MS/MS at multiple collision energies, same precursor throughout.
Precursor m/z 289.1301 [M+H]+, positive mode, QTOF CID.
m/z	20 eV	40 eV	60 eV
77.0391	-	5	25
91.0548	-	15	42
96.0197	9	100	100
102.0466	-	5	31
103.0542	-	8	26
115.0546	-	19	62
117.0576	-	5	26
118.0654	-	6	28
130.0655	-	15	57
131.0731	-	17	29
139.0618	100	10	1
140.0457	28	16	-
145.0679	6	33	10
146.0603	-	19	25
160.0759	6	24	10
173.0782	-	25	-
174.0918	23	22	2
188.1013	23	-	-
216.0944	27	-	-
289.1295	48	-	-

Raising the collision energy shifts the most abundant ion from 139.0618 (C5H7N4O+) to 96.0197 (C3H2N3O+).
{"fragments": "174.0918 C11H12NO+; 160.0759 C10H10NO+; 146.0603 C9H8NO+; 140.0457 C5H6N3O2+; 139.0618 C5H7N4O+; 131.0731 C9H9N+; 130.0655 C9H8N+; 118.0654 C8H8N+", "formula": "C14H16N4O3", "smiles": "COc1cccc(C2CN(C(=O)c3c[nH]nn3)CCO2)c1"}
